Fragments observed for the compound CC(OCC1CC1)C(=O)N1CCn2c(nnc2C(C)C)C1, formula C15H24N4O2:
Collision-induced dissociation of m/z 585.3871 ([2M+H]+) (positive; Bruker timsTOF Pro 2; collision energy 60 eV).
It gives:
293.1973 (I=100) (C15H25N4O2+) | 239.1516 (I=47) (C11H19N4O2+) | 221.1764 (I=29) (C12H21N4+) | 178.1329 (I=5) | 167.1292 (I=55) (C8H15N4+) | 139.0987 (I=5) (C6H11N4+) | 124.0870 (I=9) (C6H10N3+)
CCS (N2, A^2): 249.5
